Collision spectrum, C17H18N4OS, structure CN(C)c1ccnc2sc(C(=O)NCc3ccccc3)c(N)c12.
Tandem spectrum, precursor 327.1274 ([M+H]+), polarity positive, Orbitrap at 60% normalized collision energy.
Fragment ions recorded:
(131.0600 64), (149.0706 150), (150.0242 59), (151.0321 116), (158.0709 169), (161.0165 43), (163.0321 84), (164.0399 156), (165.0478 411), (175.0321 54), (176.0274 54), (178.0431 253), (189.0115 59), (191.0271 120), (192.0587 999), (220.0538 438)
